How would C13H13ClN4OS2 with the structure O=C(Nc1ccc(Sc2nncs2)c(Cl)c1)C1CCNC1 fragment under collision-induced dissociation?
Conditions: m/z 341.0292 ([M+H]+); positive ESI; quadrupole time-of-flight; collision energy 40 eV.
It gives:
68.050; 5 = C4H6N+ | 69.035; 6 = C4H5O+ | 70.066; 45 = C4H8N+ | 87.002; 4 = C2H3N2S+ | 98.061; 64 = C5H8NO+ | 127.019; 54 | 157.983; 87 = C6H5ClNS+ | 166.017; 26 | 180.990; 4 | 183.962; 7 = C7H3ClNOS+ | 205.053; 19 = C11H10ClN2+ | 208.000; 33 = C8H6N3S2+ | 210.997; 5 = C10H8ClOS+ | 237.025; 7 = C11H10ClN2S+ | 243.977; 100 = C8H7ClN3S2+ | 249.017; 5 | 269.957; 8 = C9H5ClN3OS2+ | 276.026; 15 = C12H10N3OS2+ | 312.004; 14 = C12H11ClN3OS2+
